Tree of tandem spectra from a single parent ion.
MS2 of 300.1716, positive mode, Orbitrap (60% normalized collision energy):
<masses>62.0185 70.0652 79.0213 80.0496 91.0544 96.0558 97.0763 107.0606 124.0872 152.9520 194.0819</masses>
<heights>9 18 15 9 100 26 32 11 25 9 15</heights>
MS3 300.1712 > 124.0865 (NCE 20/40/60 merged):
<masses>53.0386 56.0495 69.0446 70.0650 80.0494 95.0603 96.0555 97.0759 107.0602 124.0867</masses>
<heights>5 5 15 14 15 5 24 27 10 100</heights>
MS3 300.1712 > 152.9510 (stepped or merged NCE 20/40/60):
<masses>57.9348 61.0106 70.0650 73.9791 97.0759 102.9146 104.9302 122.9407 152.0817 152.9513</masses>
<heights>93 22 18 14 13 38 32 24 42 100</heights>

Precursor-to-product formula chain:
C17H22N3O2+ -(C11H12O2)-> C6H10N3+
ADDUCT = [M+H]+
FORMULA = C17H21N3O2
SMILES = CC(O)(CCc1ccccc1)C(=O)N1CCCc2[nH]ncc21
